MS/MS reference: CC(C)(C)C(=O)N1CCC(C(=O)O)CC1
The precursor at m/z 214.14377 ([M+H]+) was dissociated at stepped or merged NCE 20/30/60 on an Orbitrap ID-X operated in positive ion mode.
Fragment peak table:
	41.03845;5 "C3H5+"
	56.04920;3 "C3H6N+"
	57.06963;100 "C4H9+"
	84.08046;6 "C5H10N+"
	112.07541;22 "C6H10NO+"
	130.08609;5 "C6H12NO2+"
	214.14383;34 "C11H20NO3+"
